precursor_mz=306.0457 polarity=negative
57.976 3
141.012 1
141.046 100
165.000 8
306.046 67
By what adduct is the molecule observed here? [M-H]-
Formula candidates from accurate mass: C9H8F3N5O4 (+0.4 ppm), C15H9N5OS (+0.6 ppm), C13H16Cl2FNO2 (-4.0 ppm), C14H13NO5S (+5.0 ppm); 31 CHNOPSFCl formulas within 5 ppm
Which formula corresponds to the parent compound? C15H9N5OS
Structural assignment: c1coc(-c2nnc3sc(-c4c[nH]c5ccccc45)nn23)c1
Instrument: Orbitrap ID-X
Energy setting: 20% (normalized)
